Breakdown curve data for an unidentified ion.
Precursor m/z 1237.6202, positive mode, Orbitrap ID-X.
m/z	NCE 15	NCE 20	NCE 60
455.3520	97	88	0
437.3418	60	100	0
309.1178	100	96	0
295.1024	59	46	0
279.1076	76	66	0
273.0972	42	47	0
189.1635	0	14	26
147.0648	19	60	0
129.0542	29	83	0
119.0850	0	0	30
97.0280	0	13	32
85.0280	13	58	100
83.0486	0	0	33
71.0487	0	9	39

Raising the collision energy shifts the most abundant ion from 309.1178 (C12H21O9+) to 85.0280 (C4H5O2+).
Adduct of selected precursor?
[M+H]+
Fragment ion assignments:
309.1178 C12H21O9+, 295.1024 C11H19O9+, 279.1076 C11H19O8+, 273.0972 C12H17O7+, 147.0648 C6H11O4+, 129.0542 C6H9O3+, 97.0280 C5H5O2+, 85.0280 C4H5O2+
Q: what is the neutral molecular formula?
C59H96O27
How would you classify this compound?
Lipids and lipid-like molecules > Prenol lipids
SMILES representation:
CC1OC(OCC2OC(OCC3OC(OC(=O)C45CCC(C)(C)CC4C4=CCC6C7(C)CCC(OC8OCC(O)C(O)C8OC8OC(CO)C(O)C(O)C8O)C(C)(CO)C7CCC6(C)C4(C)CC5)C(O)C(O)C3O)C(O)C(O)C2O)C(O)C(O)C1O
Best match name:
Cauloside F
Most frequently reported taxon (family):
Ranunculaceae
